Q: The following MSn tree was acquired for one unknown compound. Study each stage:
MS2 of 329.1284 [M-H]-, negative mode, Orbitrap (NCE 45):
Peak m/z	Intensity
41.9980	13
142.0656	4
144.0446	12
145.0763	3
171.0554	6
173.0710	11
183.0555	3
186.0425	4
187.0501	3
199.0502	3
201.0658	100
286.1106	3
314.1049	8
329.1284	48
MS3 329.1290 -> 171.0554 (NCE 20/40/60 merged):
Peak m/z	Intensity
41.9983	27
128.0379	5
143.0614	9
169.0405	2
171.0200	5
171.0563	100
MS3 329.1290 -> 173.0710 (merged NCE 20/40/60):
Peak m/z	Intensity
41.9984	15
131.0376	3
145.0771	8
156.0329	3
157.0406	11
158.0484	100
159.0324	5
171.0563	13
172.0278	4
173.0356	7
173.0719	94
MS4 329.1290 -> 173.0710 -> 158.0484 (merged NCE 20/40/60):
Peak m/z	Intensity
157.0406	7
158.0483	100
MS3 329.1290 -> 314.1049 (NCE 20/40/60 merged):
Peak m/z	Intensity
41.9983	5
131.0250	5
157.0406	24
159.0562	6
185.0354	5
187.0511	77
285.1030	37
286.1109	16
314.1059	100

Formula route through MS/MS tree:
C21H17N2O2- -(C11H10O)-> C10H7N2O-
C21H17N2O2- -(C11H8O)-> C10H9N2O- -(CH3)-> C9H6N2O-
C21H17N2O2- -(CH3)-> C20H14N2O2-
1. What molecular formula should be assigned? C21H18N2O2
2. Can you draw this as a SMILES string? CN1C(=O)CCc2cc(NC(=O)c3cccc4ccccc34)ccc21
